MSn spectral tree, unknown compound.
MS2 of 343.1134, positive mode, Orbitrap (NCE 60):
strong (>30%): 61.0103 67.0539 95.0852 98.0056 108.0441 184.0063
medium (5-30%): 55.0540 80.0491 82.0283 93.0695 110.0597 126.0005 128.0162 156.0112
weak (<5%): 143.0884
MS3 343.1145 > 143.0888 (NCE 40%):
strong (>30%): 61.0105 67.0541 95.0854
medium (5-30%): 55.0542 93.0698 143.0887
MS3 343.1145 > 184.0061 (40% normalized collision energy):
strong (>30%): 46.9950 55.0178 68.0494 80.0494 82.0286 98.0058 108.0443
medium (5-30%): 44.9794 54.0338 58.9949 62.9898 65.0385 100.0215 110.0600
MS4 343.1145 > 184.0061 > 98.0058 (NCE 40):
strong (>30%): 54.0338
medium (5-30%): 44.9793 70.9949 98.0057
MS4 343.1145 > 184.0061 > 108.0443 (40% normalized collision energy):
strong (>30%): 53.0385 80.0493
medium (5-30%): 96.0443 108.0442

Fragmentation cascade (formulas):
C15H23N2O3S2+ -(C7H8N2O3S)-> C8H15S+
C15H23N2O3S2+ -(C8H17NS)-> C7H6NO3S+ -(C3H2O3)-> C4H4NS+
C15H23N2O3S2+ -(C8H17NS)-> C7H6NO3S+ -(CO2S)-> C6H6NO+
Question: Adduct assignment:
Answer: [M+H]+
Question: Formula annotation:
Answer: C15H22N2O3S2
Question: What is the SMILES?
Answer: CSCC1CCC(NC(=O)c2ncccc2S(C)(=O)=O)CC1
